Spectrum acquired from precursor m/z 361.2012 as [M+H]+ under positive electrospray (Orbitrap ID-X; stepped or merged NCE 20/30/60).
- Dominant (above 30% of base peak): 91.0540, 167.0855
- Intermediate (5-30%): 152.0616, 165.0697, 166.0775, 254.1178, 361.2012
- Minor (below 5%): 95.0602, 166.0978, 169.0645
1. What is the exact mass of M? 360.1950
2. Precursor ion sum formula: C22H25N4O+
3. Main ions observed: 167.0855 C13H11+; 165.0697 C13H9+; 91.0540 C7H7+
4. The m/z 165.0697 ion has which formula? C13H9+
5. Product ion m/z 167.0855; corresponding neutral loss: C9H14N4O
6. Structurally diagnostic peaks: 91.0540 = benzyl/tropylium
7. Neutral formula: C22H24N4O
8. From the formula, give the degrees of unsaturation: 13
9. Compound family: Benzenoids > Benzene and substituted derivatives > Diphenylmethanes
10. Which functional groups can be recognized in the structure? amide; tertiary amine; benzene ring; imidazole
11. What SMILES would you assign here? O=C(NCCc1cnc[nH]1)C1CN(C(c2ccccc2)c2ccccc2)C1
